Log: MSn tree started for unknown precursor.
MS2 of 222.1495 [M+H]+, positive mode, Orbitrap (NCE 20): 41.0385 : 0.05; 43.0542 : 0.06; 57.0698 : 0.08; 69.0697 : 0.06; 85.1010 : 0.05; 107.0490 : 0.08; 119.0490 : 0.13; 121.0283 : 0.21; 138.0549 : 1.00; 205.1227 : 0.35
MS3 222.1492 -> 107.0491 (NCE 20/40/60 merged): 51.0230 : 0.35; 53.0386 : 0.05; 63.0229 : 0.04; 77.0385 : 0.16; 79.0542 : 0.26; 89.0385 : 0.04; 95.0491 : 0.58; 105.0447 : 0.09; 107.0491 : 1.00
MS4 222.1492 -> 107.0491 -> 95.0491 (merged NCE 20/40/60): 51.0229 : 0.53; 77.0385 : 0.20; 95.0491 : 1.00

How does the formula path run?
C13H20NO2+ -(C6H13NO)-> C7H7O+ -(C)-> C6H7O+
Identify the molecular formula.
C13H19NO2
Compound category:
Benzenoids > Phenol ethers
Resolved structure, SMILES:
C(CCC)CCOc1ccccc1C(N)=O
Annotated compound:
exalamide
